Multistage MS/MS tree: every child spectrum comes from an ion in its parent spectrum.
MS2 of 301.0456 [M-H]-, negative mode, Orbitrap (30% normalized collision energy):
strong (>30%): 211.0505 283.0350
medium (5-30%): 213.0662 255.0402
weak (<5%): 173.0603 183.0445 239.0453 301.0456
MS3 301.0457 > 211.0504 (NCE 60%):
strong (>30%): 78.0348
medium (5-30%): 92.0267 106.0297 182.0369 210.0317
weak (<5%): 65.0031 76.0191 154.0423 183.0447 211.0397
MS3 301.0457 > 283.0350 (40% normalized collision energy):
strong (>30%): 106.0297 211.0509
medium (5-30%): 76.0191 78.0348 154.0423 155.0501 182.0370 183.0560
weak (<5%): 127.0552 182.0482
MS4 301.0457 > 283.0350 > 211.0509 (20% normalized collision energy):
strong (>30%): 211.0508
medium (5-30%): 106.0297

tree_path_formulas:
C14H9N2O6- -(C2H2O4)-> C12H7N2O2-
C14H9N2O6- -(H2O)-> C14H7N2O5- -(C2O3)-> C12H7N2O2-
FORMULA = C14H10N2O6
CLASS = Organoheterocyclic compounds / Azobenzenes
SMILES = c1cc(O)c(C(=O)O)cc1N=Nc1ccc(O)c(C(=O)O)c1
NAME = Olsalazine
